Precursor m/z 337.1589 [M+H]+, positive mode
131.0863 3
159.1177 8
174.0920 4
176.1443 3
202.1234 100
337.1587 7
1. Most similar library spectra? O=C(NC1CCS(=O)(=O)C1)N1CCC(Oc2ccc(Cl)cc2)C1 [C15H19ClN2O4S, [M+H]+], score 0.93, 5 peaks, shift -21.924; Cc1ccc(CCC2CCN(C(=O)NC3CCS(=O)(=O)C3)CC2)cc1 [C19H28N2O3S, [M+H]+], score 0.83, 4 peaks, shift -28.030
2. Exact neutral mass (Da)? 336.1508
3. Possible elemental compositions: C25H20O (+0.6 ppm), C17H24N2O3S (+2.6 ppm), C10H24F3N4O3P (-6.5 ppm), C17H27ClF2S (+7.8 ppm), C16H23F3O4 (-9.6 ppm); 50 CHNOPSFCl formulas within 10 ppm
4. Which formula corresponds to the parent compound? C17H24N2O3S
5. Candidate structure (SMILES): Cc1ccccc1C1CCN(C(=O)NC2CCS(=O)(=O)C2)CC1
6. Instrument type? Bruker timsTOF Pro 2
7. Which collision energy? 20 eV
8. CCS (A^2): 186.7
